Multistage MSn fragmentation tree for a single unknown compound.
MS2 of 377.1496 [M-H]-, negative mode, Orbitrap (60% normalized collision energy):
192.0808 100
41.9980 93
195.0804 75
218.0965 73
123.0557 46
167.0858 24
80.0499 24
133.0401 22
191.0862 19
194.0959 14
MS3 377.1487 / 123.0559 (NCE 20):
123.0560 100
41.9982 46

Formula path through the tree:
C22H21N2O4-, minus C16H14O3 gives C6H7N2O-
FORMULA	C22H22N2O4
SMILES	COC(c1ccccc1)(c1ccccc1)C(Oc1nc(C)cc(C)n1)C(=O)O
NAME	Ambrisentan
